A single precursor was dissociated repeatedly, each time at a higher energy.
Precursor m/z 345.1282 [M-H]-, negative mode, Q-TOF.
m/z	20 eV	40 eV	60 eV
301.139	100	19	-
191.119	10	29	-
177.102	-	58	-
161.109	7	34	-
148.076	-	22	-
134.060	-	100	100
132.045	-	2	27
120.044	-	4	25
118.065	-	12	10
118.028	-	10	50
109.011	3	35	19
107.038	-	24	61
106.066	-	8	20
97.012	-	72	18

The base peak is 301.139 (C17H21N2OS-) when the collision energy is low and 134.060 (C8H8NO-) when it is high.
- Assign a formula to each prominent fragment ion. 301.139 C17H21N2OS-, 191.119 C11H15N2O-, 177.102 C10H13N2O-, 161.109 C10H13N2-, 148.076 C9H10NO-, 134.060 C8H8NO-, 132.045 C8H6NO-, 120.044 C7H6NO-
- Top-ranked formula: C18H22N2O3S
- Structure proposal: COc1ccccc1N1CCN(Cc2cc(C(=O)O)sc2C)CC1
